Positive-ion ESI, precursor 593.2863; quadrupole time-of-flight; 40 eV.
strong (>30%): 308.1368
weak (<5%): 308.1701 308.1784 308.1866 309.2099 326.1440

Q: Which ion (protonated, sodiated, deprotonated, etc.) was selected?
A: [2M+Na]+
Q: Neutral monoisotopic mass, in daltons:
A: 285.1477
Q: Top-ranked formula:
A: C16H19N3O2
Q: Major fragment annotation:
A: 308.1368 C16H19N3NaO2+
